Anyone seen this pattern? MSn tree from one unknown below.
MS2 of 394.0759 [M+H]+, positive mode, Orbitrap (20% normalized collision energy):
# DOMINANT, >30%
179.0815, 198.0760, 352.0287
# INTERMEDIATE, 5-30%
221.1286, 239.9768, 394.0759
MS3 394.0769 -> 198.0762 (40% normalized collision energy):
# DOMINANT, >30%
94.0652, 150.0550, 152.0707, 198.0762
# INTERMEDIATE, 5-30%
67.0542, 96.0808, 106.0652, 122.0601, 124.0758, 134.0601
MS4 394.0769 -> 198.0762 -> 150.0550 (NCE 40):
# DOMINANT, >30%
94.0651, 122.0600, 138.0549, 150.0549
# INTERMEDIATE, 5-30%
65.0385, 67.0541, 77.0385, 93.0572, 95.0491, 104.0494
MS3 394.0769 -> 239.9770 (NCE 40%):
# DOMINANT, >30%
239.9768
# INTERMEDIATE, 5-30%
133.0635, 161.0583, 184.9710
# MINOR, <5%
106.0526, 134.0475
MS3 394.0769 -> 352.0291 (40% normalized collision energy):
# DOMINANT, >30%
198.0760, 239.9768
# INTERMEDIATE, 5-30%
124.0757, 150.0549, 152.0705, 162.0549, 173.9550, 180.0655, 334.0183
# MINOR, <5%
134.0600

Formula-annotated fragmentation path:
C17H21BrN3O3+ -(C9H14O2)-> C8H7BrN3O+
C17H21BrN3O3+ -(C3H6)-> C14H15BrN3O3+
FORMULA: C17H20BrN3O3
SMILES: CC(C)N(C(=O)c1coc(C2CCOCC2)n1)c1ccc(Br)cn1
